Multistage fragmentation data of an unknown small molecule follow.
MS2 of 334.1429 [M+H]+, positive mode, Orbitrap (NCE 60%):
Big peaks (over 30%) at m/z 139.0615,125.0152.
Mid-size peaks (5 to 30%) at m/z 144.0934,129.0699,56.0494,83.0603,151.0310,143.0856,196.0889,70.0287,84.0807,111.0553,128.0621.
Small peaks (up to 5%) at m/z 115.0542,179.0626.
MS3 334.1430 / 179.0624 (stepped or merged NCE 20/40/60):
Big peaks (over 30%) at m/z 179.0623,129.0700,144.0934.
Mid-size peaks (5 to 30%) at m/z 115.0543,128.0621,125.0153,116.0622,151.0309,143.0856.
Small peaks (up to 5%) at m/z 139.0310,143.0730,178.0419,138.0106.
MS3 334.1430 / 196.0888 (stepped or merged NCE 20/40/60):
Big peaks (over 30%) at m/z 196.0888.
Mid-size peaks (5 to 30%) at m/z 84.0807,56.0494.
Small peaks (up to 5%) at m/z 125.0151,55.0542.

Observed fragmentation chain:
C16H21ClN5O+, minus C5H9N5O gives C11H12Cl+
C16H21ClN5O+, minus C5H6N4O gives C11H15ClN+
formula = C16H20ClN5O
name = 4-(4-chlorophenyl)-N-(1,5-dimethyl-1H-1,2,3-triazol-4-yl)piperidine-1-carboxamide
smiles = Cc1c(NC(=O)N2CCC(c3ccc(Cl)cc3)CC2)nnn1C
